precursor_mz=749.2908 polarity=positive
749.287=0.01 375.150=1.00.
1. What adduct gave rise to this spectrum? [2M+H]+
2. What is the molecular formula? C18H22N4O3S
3. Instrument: Bruker timsTOF Pro 2
4. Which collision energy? 20 eV
5. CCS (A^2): 262.5
